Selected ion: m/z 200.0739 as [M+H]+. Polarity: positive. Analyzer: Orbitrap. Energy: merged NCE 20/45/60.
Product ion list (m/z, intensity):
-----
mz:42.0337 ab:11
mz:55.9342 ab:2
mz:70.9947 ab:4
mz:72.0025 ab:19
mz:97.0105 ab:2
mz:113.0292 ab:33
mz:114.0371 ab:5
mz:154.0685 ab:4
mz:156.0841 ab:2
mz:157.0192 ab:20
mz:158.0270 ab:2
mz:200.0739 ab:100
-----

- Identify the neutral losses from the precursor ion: CH2O2 (formic acid (or H2O + CO)) to 154.0685
- Provide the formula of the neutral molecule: C9H13NO2S
- SMILES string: Cc1nc(CC(C)C)c(C(=O)O)s1
